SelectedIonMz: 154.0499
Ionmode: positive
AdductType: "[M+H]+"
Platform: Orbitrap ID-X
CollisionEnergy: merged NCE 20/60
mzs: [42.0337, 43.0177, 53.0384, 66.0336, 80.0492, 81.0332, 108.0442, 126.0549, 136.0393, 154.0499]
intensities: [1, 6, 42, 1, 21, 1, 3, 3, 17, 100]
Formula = C7H7NO3
Name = 2-Hydroxy-6-methylnicotinic acid
Smiles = Cc1ccc(C(=O)O)c(=O)[nH]1
